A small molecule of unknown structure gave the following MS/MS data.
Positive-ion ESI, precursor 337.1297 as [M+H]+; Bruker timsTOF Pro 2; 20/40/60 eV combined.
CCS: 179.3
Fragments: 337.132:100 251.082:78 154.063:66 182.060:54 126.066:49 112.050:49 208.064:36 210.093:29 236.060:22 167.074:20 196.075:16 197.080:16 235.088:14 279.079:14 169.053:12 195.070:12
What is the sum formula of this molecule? C18H16N4O3. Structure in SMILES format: COc1ccc2ccccc2c1-c1cc(Cn2ncn(C)c2=O)on1. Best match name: 1-{[3-(2-methoxynaphthalen-1-yl)-1,2-oxazol-5-yl]methyl}-4-methyl-4,5-dihydro-1H-1,2,4-triazol-5-one.
